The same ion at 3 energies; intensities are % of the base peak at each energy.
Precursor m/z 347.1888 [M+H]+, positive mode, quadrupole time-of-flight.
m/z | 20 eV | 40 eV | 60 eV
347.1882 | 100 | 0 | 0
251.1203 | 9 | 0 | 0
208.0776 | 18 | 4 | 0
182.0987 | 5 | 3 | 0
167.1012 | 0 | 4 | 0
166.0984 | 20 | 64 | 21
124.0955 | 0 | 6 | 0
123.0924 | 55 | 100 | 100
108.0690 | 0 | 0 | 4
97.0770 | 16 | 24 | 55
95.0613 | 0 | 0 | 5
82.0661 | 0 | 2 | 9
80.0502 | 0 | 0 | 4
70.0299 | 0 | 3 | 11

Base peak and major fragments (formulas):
208.0776 C11H11FNO2+, 97.0770 C5H9N2+, 70.0299 C3H4NO+
Give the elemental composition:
C18H23FN4O2
Canonical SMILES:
Cc1nn(C)cc1C(C)NC(=O)N1CCOC(c2ccccc2F)C1
Library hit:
N-[1-(1,3-dimethyl-1H-pyrazol-4-yl)ethyl]-2-(2-fluorophenyl)morpholine-4-carboxamide
